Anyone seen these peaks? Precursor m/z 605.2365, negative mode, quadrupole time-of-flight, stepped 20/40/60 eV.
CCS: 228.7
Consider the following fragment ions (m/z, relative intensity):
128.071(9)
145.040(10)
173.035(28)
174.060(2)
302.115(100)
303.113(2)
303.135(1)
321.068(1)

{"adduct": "[2M-H]-", "formula": "C15H17N3O4", "precursor_ion": "C30H33N6O8-", "smiles": "O=C(O)C1CCCCN1C(=O)Cn1c(=O)[nH]c2ccccc21"}
